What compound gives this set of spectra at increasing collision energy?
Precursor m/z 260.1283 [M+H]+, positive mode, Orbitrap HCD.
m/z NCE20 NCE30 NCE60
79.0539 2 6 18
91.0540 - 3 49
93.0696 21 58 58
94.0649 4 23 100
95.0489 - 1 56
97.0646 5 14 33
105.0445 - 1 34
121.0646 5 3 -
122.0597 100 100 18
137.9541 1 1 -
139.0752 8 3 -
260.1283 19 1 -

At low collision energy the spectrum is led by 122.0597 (C7H8NO+); at high energy, 94.0649 (C6H8N+) takes over.
1. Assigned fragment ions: 122.0597 C7H8NO+; 97.0646 C6H9O+; 95.0489 C6H7O+; 94.0649 C6H8N+; 93.0696 C7H9+; 91.0540 C7H7+; 79.0539 C6H7+
2. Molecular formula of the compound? C15H17NO3
3. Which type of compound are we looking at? Carboxylic acids and derivatives / Amino acids, peptides, and analogues
4. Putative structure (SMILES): CC=CC=CC(CC(=O)O)Nc1ccc(C=O)cc1
